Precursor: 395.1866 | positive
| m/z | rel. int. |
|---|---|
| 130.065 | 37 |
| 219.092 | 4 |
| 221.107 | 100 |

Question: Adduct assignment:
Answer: [M+H]+
Question: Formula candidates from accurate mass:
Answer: C25H22N4O (-0.1 ppm), C15H31N4O4PS (-2.6 ppm), C11H28F2N6O5S (-4.2 ppm), C13H26N6O8 (-4.8 ppm), C12H26F4N6O2S (+4.9 ppm); 52 CHNOPSFCl formulas within 5 ppm
Question: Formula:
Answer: C25H22N4O
Question: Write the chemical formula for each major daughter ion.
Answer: 221.107 C15H13N2+; 219.092 C15H11N2+; 130.065 C9H8N+
Question: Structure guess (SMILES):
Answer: O=C(Cn1ccc2ccccc21)NC(Cc1ccccc1)c1nc2ccccc2[nH]1
Question: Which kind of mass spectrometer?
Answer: Orbitrap ID-X
Question: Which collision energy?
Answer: 45% (normalized)
